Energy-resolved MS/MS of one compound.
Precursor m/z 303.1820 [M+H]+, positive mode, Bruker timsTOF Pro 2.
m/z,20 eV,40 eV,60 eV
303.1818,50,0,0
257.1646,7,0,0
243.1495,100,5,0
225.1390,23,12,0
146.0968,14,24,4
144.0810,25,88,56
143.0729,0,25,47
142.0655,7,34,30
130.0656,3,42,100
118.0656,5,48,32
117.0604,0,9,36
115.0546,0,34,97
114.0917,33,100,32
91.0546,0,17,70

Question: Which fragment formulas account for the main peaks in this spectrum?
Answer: 114.0917 C6H12NO+; 91.0546 C7H7+
Question: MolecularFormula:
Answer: C16H22N4O2
Question: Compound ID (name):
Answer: 1-({1-[2-(methoxymethyl)phenyl]-1H-1,2,3-triazol-4-yl}methyl)piperidin-4-ol
Question: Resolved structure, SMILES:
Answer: COCc1ccccc1-n1cc(CN2CCC(O)CC2)nn1
